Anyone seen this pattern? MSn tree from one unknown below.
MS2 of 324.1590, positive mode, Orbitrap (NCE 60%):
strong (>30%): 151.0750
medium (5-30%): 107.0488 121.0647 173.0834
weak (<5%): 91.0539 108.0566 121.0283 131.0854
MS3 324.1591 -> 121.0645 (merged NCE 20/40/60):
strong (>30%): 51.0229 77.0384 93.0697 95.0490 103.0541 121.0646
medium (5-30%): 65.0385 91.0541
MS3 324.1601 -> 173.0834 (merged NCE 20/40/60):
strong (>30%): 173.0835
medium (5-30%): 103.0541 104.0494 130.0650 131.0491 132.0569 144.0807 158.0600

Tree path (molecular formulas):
C20H22NO3+ -(C12H13NO2)-> C8H9O+
C20H22NO3+ -(C9H11O2)-> C11H11NO+
adduct: [M+H]+
formula: C20H21NO3
smiles: COc1ccc(CCc2cc(=O)c3ccccc3n2C)cc1OC
